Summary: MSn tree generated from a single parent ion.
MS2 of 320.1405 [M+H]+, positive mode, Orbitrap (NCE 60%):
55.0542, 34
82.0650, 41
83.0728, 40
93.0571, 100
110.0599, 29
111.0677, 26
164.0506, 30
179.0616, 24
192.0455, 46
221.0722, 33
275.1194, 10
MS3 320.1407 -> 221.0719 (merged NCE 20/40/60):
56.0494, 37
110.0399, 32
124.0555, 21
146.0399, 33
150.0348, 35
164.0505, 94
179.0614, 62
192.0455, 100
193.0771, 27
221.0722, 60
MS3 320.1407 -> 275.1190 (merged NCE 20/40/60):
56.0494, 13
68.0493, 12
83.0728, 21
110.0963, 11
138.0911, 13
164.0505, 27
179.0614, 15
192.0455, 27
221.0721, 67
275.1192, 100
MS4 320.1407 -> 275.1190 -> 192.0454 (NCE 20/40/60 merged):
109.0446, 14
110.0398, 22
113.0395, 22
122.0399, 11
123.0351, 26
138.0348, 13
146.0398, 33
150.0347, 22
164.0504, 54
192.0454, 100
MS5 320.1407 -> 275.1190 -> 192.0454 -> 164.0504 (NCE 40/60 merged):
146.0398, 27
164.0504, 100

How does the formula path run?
C16H19FN3O3+ -(C5H9NO)-> C11H10FN2O2+
C16H19FN3O3+ -(CH3NO)-> C15H16FN2O2+ -(C5H9N)-> C10H7FNO2+ -(CO)-> C9H7FNO+
Which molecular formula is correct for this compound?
C16H18FN3O3
What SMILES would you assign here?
NC(=O)C1CCN(C2CC(=O)N(c3cccc(F)c3)C2=O)CC1
